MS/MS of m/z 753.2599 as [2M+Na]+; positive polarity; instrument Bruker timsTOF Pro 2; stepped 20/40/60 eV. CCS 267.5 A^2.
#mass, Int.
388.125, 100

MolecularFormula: C18H18F3N3O2
